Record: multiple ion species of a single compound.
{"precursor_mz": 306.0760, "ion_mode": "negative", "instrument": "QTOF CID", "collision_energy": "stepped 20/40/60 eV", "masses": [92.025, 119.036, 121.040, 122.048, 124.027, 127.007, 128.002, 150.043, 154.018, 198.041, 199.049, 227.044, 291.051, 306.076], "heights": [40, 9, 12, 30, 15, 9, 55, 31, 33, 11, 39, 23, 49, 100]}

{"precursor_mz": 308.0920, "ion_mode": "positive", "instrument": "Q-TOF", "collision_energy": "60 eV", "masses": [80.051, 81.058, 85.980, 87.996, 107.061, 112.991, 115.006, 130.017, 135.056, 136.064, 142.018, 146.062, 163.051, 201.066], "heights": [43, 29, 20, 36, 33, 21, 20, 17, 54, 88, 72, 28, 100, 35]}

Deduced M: 307.0833 from 306.0760 as [M-H]-; 307.0847 from 308.0920 as [M+H]+.
formula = C13H14ClN5O2
fragments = from the [M+H]+ precursor, 142.018 C5H5ClN3+; 130.017 C4H5ClN3+; 115.006 C4H4ClN2+; 112.991 C4H2ClN2+; 107.061 C6H7N2+
smiles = COc1cnc(C2CCCN2c2ncncc2Cl)[nH]c1=O
